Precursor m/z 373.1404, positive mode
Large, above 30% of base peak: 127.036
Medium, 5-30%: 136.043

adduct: [M+H]+
neutral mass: 372.1319
formula: C17H22F2N2O3S
fragments: 136.043 C4H10NO2S+, 127.036 C7H5F2+
rdbe: 7
smiles: O=C(N1CCS(=O)(=O)CC1)N(Cc1c(F)cccc1F)C1CCCC1
instrument: Bruker timsTOF Pro 2
collision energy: 40 eV
